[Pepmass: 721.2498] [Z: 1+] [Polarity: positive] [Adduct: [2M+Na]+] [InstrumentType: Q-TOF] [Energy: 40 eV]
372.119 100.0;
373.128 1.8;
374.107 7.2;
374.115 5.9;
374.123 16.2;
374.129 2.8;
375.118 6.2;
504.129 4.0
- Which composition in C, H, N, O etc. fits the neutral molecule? C16H20ClN5O2
- formula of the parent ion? C32H40Cl2N10NaO4+
